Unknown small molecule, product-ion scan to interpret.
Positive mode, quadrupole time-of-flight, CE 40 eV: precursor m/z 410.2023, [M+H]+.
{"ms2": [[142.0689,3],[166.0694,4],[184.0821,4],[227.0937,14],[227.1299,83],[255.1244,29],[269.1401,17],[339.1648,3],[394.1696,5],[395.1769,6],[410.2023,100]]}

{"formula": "C22H27N5OS", "smiles": "CCc1cc(N2CCOC(c3nc(C(C)(C)C)cs3)C2)nc(-c2ccncc2)n1"}
